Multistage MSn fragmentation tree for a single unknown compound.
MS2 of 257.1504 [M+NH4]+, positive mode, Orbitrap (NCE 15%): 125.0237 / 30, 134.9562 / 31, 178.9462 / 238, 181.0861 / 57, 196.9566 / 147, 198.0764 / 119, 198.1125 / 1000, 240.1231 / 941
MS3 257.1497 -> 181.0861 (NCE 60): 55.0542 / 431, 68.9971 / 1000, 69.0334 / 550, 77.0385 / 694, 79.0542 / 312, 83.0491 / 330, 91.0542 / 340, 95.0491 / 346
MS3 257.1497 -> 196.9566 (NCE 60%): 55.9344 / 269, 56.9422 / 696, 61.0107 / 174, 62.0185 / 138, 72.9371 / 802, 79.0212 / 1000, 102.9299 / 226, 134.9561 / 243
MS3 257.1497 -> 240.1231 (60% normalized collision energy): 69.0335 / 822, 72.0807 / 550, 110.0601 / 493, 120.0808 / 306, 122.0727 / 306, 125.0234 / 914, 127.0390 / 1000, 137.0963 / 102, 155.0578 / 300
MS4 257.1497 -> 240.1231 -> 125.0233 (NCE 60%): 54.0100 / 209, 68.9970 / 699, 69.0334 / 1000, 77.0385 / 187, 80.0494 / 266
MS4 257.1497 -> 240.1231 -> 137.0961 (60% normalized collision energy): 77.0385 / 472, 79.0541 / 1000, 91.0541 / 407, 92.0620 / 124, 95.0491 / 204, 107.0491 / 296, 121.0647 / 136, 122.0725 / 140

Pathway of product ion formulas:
C12H21N2O4+ -(C2H8N2O)-> C10H13O3+
C12H21N2O4+ -(H3N)-> C12H18NO4+ -(C6H13NO)-> C6H5O3+
C12H21N2O4+ -(H3N)-> C12H18NO4+ -(C3H5NO3)-> C9H13O+
Formula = C12H17NO4
Np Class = Polyketides; Cyclic polyketides; 2-pyrone derivatives
Smiles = COc1cc(C(NC(C)=O)C(C)C)oc(=O)c1
Name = Campyrone C
Reported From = Aspergillus niger
